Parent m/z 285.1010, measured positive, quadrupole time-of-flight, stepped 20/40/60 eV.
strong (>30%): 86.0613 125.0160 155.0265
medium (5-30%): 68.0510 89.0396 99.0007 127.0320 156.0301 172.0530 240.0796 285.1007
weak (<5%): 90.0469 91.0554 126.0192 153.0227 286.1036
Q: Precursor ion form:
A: [M+H]+
Q: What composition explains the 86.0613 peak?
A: C4H8NO+
Q: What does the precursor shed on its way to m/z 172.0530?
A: C5H7NO2
Q: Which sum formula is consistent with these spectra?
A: C13H17ClN2O3
Q: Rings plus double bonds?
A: 6
Q: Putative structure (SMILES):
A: COc1ccc(Cl)cc1CNC(=O)C1CC(O)CN1
